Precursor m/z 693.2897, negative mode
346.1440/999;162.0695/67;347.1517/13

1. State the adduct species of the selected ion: [2M-H]-
2. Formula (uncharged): C17H21N3O5
3. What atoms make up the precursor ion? C34H41N6O10-
4. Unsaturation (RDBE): 9
5. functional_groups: carboxylic acid, methoxy, tertiary amine, benzene ring
6. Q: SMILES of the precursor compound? COc1cc2c(cc1OC)C(CC(=O)O)N(Cc1nonc1C)CC2
7. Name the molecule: 2-{6,7-dimethoxy-2-[(4-methyl-1,2,5-oxadiazol-3-yl)methyl]-1,2,3,4-tetrahydroisoquinolin-1-yl}acetic acid
8. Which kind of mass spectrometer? Bruker timsTOF Pro 2
9. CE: 20 eV
10. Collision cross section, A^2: 259.2
